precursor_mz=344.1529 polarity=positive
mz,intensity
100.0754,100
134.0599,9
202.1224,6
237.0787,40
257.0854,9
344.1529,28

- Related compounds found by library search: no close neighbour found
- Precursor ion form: [M+H]+
- Possible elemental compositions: C16H25NO5S (+0.8 ppm), C19H22ClN3O (+1.4 ppm), C14H27F2NO2S2 (+1.4 ppm), C17H21N5OS (-3.1 ppm), C13H23F2NO7 (+4.0 ppm); 24 CHNOPSFCl formulas within 5 ppm
- Empirical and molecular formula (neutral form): C17H21N5OS
- NEUTRAL_LOSSES: C4H9NO (morpholine) to 257.0854
- Which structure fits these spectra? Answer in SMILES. CCC(c1ccccc1)c1nn2c(CN3CCOCC3)nnc2s1
- Instrument: Orbitrap ID-X
- Energy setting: NCE 20%
